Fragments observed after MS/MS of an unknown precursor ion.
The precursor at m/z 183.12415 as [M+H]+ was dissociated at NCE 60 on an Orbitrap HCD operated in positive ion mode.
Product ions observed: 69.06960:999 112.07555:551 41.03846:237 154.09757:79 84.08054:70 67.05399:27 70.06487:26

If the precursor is [M+H]+, then M = 183.12415 - 1.0073 = 182.1169 Da.
Of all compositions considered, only C8H14N4O agrees within 5 ppm (error +0.6 ppm, RDBE 4).
Interpreting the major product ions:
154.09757 C7H12N3O+, loss of CH3N
84.08054 C5H10N+, loss of C3H5N3O; tetrahydropyridinium (piperidine type)
69.06960 C5H9+, loss of C3H6N4O
41.03846 C3H5+, loss of C5H10N4O
Structural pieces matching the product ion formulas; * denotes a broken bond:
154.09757 *c1nnc(N2CCCCC2)o1
84.08054 *N1CCCCC1
69.06960 *CCCCC*
With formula C8H14N4O, the structure that explains the spectrum is NCc1nnc(N2CCCCC2)o1.
